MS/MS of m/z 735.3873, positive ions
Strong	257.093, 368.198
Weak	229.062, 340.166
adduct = [2M+H]+
formula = C21H25N3O3
smiles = CCOC(=O)c1cnn(-c2ccc(C(=O)N3CCCC4(CC4)C3)cc2)c1C
instrument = Bruker timsTOF Pro 2
collision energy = 20/40/60 eV combined
ccs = 285.8
